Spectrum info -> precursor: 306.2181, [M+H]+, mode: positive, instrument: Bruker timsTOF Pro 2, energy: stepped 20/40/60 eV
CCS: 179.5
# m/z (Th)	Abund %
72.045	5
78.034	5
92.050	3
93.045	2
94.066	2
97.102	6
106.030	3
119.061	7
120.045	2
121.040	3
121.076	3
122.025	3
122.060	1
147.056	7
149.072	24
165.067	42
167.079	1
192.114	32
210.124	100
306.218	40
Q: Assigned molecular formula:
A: C17H27N3O2
Q: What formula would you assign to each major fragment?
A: 210.124 C10H16N3O2+; 192.114 C10H14N3O+; 165.067 C8H9N2O2+; 149.072 C8H9N2O+; 147.056 C8H7N2O+; 119.061 C7H7N2+; 97.102 C7H13+; 72.045 C3H6NO+
Q: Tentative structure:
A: CC1CCCCC1OCCNc1ccc(C(=O)N(C)C)cn1
